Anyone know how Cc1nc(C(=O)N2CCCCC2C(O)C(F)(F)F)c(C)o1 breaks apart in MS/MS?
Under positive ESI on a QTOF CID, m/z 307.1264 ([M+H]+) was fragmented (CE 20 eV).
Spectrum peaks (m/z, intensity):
large, > 30 %: 124.0403, 289.1163, 307.1273
medium, 5–30 %: 142.0508, 166.0851
CCS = 159.9
